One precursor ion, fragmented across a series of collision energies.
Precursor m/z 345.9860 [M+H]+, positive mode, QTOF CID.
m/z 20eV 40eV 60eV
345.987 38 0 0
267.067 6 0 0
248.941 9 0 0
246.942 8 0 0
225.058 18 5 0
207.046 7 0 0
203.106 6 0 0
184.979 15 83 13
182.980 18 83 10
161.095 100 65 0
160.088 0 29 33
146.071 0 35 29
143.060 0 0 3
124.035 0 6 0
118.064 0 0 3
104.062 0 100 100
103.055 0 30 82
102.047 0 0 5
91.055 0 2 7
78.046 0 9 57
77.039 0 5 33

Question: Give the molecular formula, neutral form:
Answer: C11H12BrN3O3S
Question: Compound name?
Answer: 4-bromo-2,5-dimethyl-N-(5-methyl-1,2,4-oxadiazol-3-yl)benzene-1-sulfonamide
Question: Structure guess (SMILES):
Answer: c1c(C)c(Br)cc(C)c1S(=O)(=O)Nc1noc(C)n1
